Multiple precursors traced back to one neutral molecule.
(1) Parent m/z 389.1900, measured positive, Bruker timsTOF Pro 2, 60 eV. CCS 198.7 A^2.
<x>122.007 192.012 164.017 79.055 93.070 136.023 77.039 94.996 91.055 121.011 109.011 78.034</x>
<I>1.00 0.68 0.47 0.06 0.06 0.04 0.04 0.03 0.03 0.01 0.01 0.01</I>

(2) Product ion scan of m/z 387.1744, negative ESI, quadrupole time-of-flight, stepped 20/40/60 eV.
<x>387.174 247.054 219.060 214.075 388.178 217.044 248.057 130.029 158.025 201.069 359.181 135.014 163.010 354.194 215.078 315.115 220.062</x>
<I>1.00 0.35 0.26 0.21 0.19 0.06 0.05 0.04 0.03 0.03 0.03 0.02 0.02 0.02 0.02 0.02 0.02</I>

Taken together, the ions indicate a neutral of 388.1827 from 389.1900 as [M+H]+, 388.1817 from 387.1744 as [M-H]-.
Formula	C21H28N2O3S
Fragments	from the [M+H]+ precursor, 192.012 C9H6NO2S+, 164.017 C8H6NOS+, 122.007 C6H4NS+, 93.070 C7H9+, 79.055 C6H7+
Smiles	CCOC1CC(N(C)C(=O)c2ccc3c(c2)NC(=O)CS3)C12CCCCC2
Name	N-{3-ethoxyspiro[3.5]nonan-1-yl}-N-methyl-3-oxo-3,4-dihydro-2H-1,4-benzothiazine-6-carboxamide
